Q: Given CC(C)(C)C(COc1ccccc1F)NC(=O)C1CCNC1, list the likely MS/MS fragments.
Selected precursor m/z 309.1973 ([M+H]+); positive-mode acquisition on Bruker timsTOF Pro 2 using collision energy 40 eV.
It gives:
70.0663, 27 [C4H8N+] / 83.0864, 38 [C6H11+] / 86.0607, 42 [C4H8NO+] / 98.0608, 100 [C5H8NO+] / 125.0403, 29 [C7H6FO+] / 139.0562, 61 [C8H8FO+] / 212.1453, 44 [C12H19FNO+] / 280.1724, 21 [C16H23FNO2+].
CCS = 178.8
